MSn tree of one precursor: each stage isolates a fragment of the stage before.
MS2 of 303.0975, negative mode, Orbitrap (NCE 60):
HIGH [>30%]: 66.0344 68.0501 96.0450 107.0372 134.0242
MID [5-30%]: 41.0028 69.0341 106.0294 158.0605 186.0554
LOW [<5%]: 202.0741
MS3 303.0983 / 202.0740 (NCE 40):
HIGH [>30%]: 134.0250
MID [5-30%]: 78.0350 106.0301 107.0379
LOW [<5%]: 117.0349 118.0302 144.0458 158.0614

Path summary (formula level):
C15H15N2O5-, minus C4H5O3 gives C11H10N2O2-
{"adduct": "[M-H]-", "formula": "C15H16N2O5", "smiles": "CCOc1ccc(NC(=O)CCc2ocnc2C(=O)O)cc1"}
